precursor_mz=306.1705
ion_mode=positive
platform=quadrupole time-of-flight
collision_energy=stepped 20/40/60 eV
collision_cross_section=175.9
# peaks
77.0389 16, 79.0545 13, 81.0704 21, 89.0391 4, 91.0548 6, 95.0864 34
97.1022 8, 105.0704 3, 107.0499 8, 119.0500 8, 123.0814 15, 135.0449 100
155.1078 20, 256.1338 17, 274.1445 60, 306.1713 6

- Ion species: [M+H]+
- Candidate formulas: C17H23NO4 (+1.7 ppm), C10H20F5N5 (-2.2 ppm), C10H20FN7O3 (+6.7 ppm), C7H22ClF2N9 (-7.4 ppm), C15H22F3NO2 (+9.7 ppm); 18 CHNOPSFCl formulas within 10 ppm
- Anyone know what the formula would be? C17H23NO4
- Annotate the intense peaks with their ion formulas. 274.1445 C16H20NO3+, 135.0449 C8H7O2+, 95.0864 C7H11+
- What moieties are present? carboxylic acid, amide, methoxy, benzene ring
- In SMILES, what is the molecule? COC1CCCC(CC(=O)NCc2cccc(C(=O)O)c2)C1
